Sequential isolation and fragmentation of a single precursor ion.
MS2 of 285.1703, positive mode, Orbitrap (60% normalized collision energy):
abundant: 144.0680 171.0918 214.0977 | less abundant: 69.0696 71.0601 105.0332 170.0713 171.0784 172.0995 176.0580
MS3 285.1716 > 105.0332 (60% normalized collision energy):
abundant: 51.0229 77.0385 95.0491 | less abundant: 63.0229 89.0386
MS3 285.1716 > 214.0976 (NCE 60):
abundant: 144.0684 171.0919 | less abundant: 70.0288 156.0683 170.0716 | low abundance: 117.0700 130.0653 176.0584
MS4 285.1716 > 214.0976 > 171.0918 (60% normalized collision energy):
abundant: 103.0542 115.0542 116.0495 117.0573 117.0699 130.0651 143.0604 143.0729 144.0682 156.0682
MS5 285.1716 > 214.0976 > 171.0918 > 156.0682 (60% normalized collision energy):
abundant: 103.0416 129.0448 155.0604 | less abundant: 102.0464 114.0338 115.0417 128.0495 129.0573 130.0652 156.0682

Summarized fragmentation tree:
C16H21N4O+ -(C4H9N)-> C12H12N3O+ -(CHNO)-> C11H11N2+ -(CH3)-> C10H8N2+
ADDUCT: [M+H]+
FORMULA: C16H20N4O
SMILES: CC(NC(=O)N1CCCC1)c1ccc(-n2ccnc2)cc1
